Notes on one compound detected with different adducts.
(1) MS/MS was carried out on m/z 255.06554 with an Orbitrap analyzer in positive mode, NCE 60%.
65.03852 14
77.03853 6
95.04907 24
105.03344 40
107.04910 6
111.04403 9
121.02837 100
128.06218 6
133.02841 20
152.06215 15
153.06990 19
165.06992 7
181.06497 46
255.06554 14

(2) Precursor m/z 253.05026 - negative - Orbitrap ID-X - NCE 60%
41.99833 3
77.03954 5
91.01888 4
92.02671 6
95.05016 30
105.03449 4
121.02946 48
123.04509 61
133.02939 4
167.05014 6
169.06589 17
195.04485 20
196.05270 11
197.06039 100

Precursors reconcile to 254.0583 from 255.06554 as [M+H]+; 254.0575 from 253.05026 as [M-H]-.
formula: C15H10O4
fragments: from the [M-H]- precursor, 133.02939 C8H5O2-, 95.05016 C6H7O-, 92.02671 C6H4O-, 91.01888 C6H3O-, 77.03954 C6H5-
name: 3,4'-DIHYDROXYFLAVONE
smiles: O=c1c(O)c(-c2ccc(O)cc2)oc2ccccc12
